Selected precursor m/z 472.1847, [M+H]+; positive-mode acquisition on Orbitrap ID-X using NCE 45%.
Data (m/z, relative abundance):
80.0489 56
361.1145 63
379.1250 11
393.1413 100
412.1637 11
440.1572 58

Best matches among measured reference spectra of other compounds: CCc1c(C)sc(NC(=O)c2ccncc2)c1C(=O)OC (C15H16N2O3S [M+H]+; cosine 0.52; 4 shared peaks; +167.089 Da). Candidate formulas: C25H24F3N3O3 (+0.9 ppm), C17H31F2N5O4S2 (-2.4 ppm), C20H27F2N5O4S (+4.8 ppm); 126 CHNOPSFCl formulas within 5 ppm. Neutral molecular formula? C25H24F3N3O3. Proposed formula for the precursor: C25H25F3N3O3+. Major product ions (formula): 440.1572 C24H21F3N3O2+; 412.1637 C23H21F3N3O+; 393.1413 C23H19F2N2O2+; 80.0489 C5H6N+. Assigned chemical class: Quinolines and derivatives / Phenylquinolines. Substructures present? ester, ketone, methoxy, aniline nitrogen, benzene ring, pyridine, trifluoromethyl. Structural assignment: COC(=O)C1=C(N)N(c2cccc(C(F)(F)F)c2)C2=C(C(=O)CC(C)(C)C2)C1c1cccnc1.
